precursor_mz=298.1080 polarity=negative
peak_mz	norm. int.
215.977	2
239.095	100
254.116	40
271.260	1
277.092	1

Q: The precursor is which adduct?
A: [M-H]-
Q: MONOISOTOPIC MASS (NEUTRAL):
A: 299.1158
Q: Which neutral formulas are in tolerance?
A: C17H17NO4 (-1.6 ppm), C8H19FN5O4P (-2.0 ppm), C11H23Cl2N3O2 (-4.9 ppm); 33 CHNOPSFCl formulas within 10 ppm
Q: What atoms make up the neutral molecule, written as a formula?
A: C17H17NO4
Q: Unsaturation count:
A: 10
Q: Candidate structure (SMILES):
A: N(C(=O)C(OC)c1ccccc1)c1cccc(CC(=O)O)c1
Q: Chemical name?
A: 2-{3-[(2R)-2-methoxy-2-phenylacetamido]phenyl}acetic acid
Q: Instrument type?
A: Bruker timsTOF Pro 2
Q: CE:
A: 20 eV
Q: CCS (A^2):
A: 193.4
